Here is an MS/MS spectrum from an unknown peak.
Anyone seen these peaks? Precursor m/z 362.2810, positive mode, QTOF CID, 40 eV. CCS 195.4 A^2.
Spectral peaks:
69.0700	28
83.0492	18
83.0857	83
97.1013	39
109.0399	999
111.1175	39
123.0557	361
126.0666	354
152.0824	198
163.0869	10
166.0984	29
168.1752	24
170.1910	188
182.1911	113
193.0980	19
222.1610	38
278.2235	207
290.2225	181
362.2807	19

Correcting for [M+H]+, the parent compound comes out at 362.2810 - 1.0073 = 361.2737 Da.
Accurate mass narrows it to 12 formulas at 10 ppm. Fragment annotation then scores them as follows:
C21H35N3O2 +2.2 ppm, 94%
C16H36ClN7 +4.6 ppm, 34%
C14H32FN9O +6.5 ppm, 44%
Chosen: C21H35N3O2. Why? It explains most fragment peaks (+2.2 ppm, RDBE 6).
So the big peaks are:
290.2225 C17H28N3O+, loss of C4H8O
278.2235 C16H28N3O+, loss of C5H8O
170.1910 C11H24N+, loss of C10H12N2O2
152.0824 C7H10N3O+, loss of C14H26O
123.0557 C6H7N2O+, loss of C15H29NO
111.1175 C8H15+, loss of C13H21N3O2
109.0399 C5H5N2O+, loss of C16H31NO
97.1013 C7H13+, loss of C14H23N3O2
83.0857 C6H11+, loss of C15H25N3O2
Give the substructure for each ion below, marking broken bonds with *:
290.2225 *C(*)n1nc(C)cc1C(=O)N1C(C)CC(C(C)(C)C)CC1C
278.2235 *n1nc(C)cc1C(=O)N1C(C)CC(C(C)(C)C)CC1C
170.1910 *N1C(C)CC(C(C)(C)C)CC1C
109.0399 *C(=O)c1cc(C)nn1*
Annotation: C1(C)CC(C(C)(C)C)CC(C)N1C(=O)c1cc(C)nn1C1CCOCC1, C21H35N3O2
A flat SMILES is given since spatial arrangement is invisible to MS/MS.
